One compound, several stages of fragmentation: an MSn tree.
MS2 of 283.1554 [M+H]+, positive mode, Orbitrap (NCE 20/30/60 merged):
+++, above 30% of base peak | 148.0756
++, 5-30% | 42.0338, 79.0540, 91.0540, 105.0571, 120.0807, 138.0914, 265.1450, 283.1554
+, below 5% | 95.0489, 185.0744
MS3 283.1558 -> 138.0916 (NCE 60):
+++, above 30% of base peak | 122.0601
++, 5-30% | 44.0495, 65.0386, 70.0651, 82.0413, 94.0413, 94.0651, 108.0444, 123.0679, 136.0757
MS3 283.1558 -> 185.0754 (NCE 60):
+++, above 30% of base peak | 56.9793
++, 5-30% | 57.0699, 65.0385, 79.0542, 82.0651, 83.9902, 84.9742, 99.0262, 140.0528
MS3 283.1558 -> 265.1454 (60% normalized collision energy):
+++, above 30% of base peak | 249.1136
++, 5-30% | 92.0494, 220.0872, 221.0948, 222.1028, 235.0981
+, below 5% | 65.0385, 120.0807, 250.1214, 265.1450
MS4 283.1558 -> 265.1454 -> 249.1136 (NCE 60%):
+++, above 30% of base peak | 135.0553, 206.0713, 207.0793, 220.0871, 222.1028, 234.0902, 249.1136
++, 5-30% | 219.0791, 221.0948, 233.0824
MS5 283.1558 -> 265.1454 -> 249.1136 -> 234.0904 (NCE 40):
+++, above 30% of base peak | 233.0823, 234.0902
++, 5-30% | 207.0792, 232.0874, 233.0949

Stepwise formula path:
C16H19N4O+ -(H2O)-> C16H17N4+ -(CH4)-> C15H13N4+ -(CH3)-> C14H10N4+
FORMULA	C16H18N4O
SMILES	C(=O)(Nc1nccnc1C1CC1)c1cccc(N(C)C)c1
